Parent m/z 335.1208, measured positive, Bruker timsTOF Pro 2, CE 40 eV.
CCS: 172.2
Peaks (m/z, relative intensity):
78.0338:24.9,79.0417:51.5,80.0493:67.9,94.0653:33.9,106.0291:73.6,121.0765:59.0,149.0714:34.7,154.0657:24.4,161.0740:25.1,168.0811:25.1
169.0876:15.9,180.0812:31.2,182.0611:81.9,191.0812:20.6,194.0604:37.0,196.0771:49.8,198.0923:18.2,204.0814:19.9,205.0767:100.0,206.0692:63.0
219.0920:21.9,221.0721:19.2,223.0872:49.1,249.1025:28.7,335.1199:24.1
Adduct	[M+H]+
Formula	C17H16F2N2O3
Name	2-[3-(difluoromethoxy)phenyl]-4-(pyridine-4-carbonyl)morpholine
Smiles	O=C(c1ccncc1)N1CCOC(c2cccc(OC(F)F)c2)C1
